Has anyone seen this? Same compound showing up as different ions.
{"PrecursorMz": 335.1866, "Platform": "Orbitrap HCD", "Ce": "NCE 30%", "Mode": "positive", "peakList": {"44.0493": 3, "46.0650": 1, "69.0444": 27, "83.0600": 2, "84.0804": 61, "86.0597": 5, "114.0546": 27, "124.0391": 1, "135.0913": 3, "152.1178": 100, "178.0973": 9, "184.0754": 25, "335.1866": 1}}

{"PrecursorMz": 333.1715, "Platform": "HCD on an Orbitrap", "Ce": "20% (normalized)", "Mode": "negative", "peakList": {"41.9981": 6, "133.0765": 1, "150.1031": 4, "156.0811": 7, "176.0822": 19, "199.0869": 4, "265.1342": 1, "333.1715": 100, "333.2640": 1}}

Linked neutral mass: 334.1793 from 335.1866 as [M+H]+; 334.1788 from 333.1715 as [M-H]-
Predicted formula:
C20H22N4O
Peak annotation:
from the [M-H]- precursor, 199.0869 C12H11N2O-, 176.0822 C9H10N3O-, 156.0811 C11H10N-, 150.1031 C8H12N3-, 41.9981 CNO-
Canonical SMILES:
O=C(c1ccc(Cc2ccccc2)[nH]1)N1CCCCC1c1ncc[nH]1
